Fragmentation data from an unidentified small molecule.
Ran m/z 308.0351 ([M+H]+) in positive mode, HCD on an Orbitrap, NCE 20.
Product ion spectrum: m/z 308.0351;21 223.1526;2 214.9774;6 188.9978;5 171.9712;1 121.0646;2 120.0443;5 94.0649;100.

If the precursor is [M+H]+, then M = 308.0351 - 1.0073 = 307.0278 Da.
Exam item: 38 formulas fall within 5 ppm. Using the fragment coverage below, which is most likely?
C13H11ClN3O2P +0.3 ppm, 99%
C14H11Cl2N3O -0.3 ppm, 99%
C8H8F2N5O4P -1.2 ppm, 99%
Rather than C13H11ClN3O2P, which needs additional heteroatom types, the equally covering C14H11Cl2N3O is selected (-0.3 ppm, RDBE 10).
Can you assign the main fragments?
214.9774 C8H5Cl2N2O+, loss of C6H7N
188.9978 C7H7Cl2N2+, loss of C7H5NO
120.0443 C7H6NO+, loss of C7H6Cl2N2
94.0649 C6H8N+, loss of C8H4Cl2N2O
Q: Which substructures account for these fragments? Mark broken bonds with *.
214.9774 *C(=O)NN=Cc1cccc(Cl)c1Cl
188.9978 *NN=Cc1cccc(Cl)c1Cl
120.0443 *C(=O)Nc1ccccc1
94.0649 *Nc1ccccc1
Verdict: O=C(NN=Cc1cccc(Cl)c1Cl)Nc1ccccc1 (formula C14H11Cl2N3O).
